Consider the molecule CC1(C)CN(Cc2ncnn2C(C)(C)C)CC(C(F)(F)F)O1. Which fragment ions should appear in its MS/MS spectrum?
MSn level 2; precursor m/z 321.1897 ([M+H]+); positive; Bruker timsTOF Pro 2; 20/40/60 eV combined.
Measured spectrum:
82.041 / 21, 84.082 / 140, 136.088 / 39, 140.032 / 26, 182.079 / 37, 183.087 / 79, 193.070 / 25, 196.095 / 541, 265.128 / 999, 321.190 / 77
